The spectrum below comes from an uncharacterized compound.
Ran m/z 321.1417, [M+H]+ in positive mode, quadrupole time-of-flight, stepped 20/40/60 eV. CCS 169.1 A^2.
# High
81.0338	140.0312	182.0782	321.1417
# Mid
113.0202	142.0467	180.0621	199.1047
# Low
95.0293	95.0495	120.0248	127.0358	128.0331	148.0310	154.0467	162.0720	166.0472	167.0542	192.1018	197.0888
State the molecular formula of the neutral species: C17H18F2N2O2. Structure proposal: O=C(CCc1ccco1)NC1CCN(c2ccc(F)cc2F)C1. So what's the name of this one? N-[1-(2,4-difluorophenyl)pyrrolidin-3-yl]-3-(furan-2-yl)propanamide.
